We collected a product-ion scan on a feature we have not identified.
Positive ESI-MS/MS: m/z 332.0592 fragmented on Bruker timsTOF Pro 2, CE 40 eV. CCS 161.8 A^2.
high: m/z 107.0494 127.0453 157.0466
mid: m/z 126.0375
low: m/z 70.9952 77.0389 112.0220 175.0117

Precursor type [M+H]+; M(neutral) = 332.0592 - 1.0073 = 331.0519 Da.
formula_candidates=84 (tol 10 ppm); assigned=C14H15F2NO2S2; error=+2.1 ppm; rdbe=7
Explaining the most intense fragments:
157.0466 C8H7F2O+, loss of C6H9NOS2
127.0453 C6H9NS+, loss of C8H7F2O2S
126.0375 C6H8NS+, loss of C8H8F2O2S
107.0494 C7H7O+, loss of C7H9F2NOS2; hydroxybenzyl
Pieces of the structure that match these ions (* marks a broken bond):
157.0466 *Cc1ccc(OC(F)F)cc1
127.0453 *Cc1csc(CC)n1
126.0375 *Cc1csc(CC)n1
107.0494 *Cc1ccc(O*)cc1
Our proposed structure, CCc1nc(CS(=O)Cc2ccc(OC(F)F)cc2)cs1, matches the formula C14H15F2NO2S2.
